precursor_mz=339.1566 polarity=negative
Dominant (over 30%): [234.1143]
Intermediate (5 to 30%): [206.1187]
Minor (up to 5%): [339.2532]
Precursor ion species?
[M+HCOO]-
Give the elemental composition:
C15H22N2O4
Functional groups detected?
amide, alcohol, piperidine, furan
Give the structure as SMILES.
OC1(CC(N)=O)CCCN(C(=O)c2ccoc2CCC)C1
Which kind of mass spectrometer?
Bruker timsTOF Pro 2
Which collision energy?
20/40 eV combined
Collision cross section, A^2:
178.5
